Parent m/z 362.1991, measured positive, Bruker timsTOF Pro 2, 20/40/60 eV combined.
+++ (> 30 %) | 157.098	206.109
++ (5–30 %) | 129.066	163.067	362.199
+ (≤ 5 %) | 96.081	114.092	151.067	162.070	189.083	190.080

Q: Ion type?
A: [M+H]+
Q: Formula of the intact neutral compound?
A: C18H24FN5O2
Q: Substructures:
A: secondary amine; aniline nitrogen; nitrile; urea; benzene ring; piperazine; aryl fluoride
Q: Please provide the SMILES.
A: N#Cc1c(F)cccc1N1CCN(C(=O)NCC2CNCCCO2)CC1
